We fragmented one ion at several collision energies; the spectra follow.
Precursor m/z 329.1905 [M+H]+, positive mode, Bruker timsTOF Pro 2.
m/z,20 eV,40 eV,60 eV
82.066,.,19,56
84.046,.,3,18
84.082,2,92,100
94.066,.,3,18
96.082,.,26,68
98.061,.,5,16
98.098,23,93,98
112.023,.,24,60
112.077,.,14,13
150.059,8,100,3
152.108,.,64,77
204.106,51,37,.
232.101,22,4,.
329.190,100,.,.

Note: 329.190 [C16H29N2O3S+] is the top peak at low CE, replaced by 84.082 [C5H10N+] once the energy is high.
{"fragments": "232.101 C10H18NO3S+; 204.106 C9H18NO2S+; 152.108 C9H14NO+; 150.059 C5H12NO2S+; 112.077 C6H10NO+; 112.023 C5H6NS+; 98.098 C6H12N+; 98.061 C5H8NO+", "formula": "C16H28N2O3S", "smiles": "C=C1CCN(C(=O)C2CCN(S(=O)(=O)CCCC)CC2)CC1"}
